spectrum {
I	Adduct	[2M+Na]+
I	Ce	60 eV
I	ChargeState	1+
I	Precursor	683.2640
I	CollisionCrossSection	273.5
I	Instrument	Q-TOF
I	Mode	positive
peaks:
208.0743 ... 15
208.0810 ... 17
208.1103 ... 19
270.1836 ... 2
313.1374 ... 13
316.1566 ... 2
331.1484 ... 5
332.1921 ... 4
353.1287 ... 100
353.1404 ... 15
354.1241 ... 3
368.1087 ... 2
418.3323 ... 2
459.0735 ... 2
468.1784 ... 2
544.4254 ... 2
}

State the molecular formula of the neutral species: C18H19FN2O3. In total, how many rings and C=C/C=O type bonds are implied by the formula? 10. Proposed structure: Cc1ccc(O)c(NC(=O)c2ccc(N3CCOCC3)c(F)c2)c1. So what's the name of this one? 3-fluoro-N-(2-hydroxy-5-methylphenyl)-4-(morpholin-4-yl)benzamide.
